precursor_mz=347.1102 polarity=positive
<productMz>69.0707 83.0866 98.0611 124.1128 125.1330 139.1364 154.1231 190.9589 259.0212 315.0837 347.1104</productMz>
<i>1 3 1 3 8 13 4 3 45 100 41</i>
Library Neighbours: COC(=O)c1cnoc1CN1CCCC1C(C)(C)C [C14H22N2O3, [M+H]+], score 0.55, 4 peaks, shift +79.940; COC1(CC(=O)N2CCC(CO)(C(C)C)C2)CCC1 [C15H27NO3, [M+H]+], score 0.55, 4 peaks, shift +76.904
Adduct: [M+H]+
Neutral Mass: 346.1021
Formula: C14H22N2O4S2
Neutral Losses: CH4O (methanol) to 315.0837
Smiles: CC(C)(C)C1CCCN(S(=O)(=O)c2scnc2C(=O)OC)C1
Name: methyl 5-[(3-tert-butylpiperidin-1-yl)sulfonyl]-1,3-thiazole-4-carboxylate
Instrument: Bruker timsTOF Pro 2
Collision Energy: 20 eV
Ccs: 173.7
